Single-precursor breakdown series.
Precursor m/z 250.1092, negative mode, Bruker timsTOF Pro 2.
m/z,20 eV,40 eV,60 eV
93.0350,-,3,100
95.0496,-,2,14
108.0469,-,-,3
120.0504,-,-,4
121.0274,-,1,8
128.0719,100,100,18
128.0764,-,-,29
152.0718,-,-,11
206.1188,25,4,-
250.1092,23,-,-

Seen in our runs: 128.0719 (C6H10NO2-) tops the low-energy scan, 93.0350 (C6H5O-) tops the high-energy scan.
What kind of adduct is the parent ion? [M-H]-. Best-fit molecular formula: C13H17NO4. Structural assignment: O=C(O)C1CCCCN1C(=O)CCc1ccco1.
